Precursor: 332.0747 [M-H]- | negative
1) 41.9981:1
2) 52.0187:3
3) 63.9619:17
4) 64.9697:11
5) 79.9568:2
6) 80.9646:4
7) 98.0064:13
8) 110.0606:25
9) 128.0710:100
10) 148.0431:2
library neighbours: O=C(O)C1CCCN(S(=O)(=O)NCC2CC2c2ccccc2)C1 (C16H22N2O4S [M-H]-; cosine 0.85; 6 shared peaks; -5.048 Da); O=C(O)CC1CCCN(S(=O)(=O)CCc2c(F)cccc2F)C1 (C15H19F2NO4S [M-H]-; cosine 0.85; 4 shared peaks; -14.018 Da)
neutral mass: 333.0817
candidate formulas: C10H19ClF2N3O3P (-0.3 ppm), C12H19N3O4S2 (+0.8 ppm), C9H20FN3O5S2 (-2.6 ppm), C13H12FN7OS (+3.5 ppm), C14H21Cl2N3S (-4.0 ppm); 36 CHNOPSFCl formulas within 5 ppm
formula: C12H19N3O4S2
fragments: 128.0710 C6H10NO2-; 110.0606 C6H8NO-; 63.9619 O2S-
smiles: Cc1csc(C(C)NS(=O)(=O)N2CCCC(C(=O)O)C2)n1
instrument: Orbitrap ID-X
collision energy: NCE 60%
